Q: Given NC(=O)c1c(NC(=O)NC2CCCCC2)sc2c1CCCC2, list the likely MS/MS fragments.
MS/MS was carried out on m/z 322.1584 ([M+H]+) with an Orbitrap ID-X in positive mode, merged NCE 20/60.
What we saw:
tall (>30%): 180.048 [C9H10NOS+],223.054 [C10H11N2O2S+]
medium (5-30%): 55.054 [C4H7+],83.085 [C6H11+],100.112 [C6H14N+],197.074 [C9H13N2OS+],206.027 [C10H8NO2S+]
short (<5%): 152.053 [C8H10NS+]
